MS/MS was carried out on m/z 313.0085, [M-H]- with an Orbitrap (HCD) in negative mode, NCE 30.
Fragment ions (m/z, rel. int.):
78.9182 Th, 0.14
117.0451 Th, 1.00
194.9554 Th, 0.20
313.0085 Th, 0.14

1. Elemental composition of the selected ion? C14H10BrN4-
2. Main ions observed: 78.9182 Br-
3. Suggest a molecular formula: C14H11BrN4
4. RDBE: 11
5. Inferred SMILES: Nc1c(-c2ccc(Br)cc2)nnn1-c1ccccc1
